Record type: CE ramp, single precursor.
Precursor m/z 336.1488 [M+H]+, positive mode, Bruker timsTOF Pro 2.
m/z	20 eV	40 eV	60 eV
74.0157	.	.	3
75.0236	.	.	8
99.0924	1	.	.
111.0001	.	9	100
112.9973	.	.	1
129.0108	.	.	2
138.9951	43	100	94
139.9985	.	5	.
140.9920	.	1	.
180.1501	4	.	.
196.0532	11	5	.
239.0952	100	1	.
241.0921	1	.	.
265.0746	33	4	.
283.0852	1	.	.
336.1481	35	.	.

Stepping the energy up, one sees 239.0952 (C12H16ClN2O+) lose its lead to 111.0001 (C6H4Cl+).
Q: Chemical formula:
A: C17H22ClN3O2
Q: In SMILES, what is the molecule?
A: N1(C(=O)c2ccc(Cl)cc2)CCCN(C(=O)NCC(=C)C)CC1
Q: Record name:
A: 4-(4-chlorobenzoyl)-N-(2-methylprop-2-en-1-yl)-1,4-diazepane-1-carboxamide
